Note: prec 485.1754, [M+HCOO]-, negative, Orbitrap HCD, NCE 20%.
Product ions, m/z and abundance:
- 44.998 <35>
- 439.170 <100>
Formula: C24H28N2O4S
Smiles: CC1CCN(C(=O)c2cc3c(s2)CCC(C(=O)Nc2ccc4c(c2)OCCO4)C3)CC1
